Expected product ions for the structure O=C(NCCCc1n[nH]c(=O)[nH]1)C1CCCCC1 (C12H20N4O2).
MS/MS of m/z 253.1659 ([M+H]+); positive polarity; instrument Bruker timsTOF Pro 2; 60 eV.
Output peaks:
STRONG (30-100%): 98.0364; 126.0663 | MEDIUM (5-30%): 83.0581; 83.0857; 97.0533; 109.0384 | WEAK (0-5%): 77.0392; 81.0468; 84.0558
CCS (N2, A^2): 164.5
